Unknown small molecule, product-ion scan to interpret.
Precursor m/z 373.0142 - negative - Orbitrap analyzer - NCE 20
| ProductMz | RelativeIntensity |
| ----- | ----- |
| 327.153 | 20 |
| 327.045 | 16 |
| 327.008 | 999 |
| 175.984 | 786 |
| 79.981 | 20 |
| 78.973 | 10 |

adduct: [M+HCOO]-
neutral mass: 328.0163
fragments: 327.008 C10H10F3N2O3S2-
neutral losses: CH2O2 (formic acid from the adduct) to 327.008
formula: C10H11F3N2O3S2
groups: amide; sulfonamide; thiophene; trifluoromethyl
smiles: NS(=O)(=O)c1ccc(CC(=O)NC2(C(F)(F)F)CC2)s1
